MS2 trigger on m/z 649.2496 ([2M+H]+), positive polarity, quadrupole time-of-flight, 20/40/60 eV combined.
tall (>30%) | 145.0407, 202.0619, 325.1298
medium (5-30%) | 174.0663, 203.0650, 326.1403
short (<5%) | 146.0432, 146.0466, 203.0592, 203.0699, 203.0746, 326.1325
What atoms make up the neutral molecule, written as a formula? C17H16N4O3. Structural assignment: COc1cccc(NC(=O)CNC(=O)c2ccc3[nH]ncc3c2)c1.
